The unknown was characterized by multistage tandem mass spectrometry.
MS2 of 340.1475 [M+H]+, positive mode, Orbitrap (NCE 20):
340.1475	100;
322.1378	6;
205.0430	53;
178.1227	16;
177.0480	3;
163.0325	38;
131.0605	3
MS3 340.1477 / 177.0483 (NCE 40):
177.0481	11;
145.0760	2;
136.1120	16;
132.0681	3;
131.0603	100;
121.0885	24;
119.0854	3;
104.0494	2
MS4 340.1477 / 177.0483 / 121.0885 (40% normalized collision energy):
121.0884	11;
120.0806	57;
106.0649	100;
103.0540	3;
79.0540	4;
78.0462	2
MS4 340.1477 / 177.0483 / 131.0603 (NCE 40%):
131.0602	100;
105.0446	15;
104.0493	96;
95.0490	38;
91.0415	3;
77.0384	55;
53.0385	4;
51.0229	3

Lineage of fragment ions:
C19H22N3OS+, minus C10H13NO gives C9H9N2S+, minus CH2S gives C8H7N2+
From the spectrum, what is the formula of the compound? C19H21N3OS. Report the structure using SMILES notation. Cc1cc(C)c(NC(=O)CSCc2nc3ccccc3[nH]2)c(C)c1.
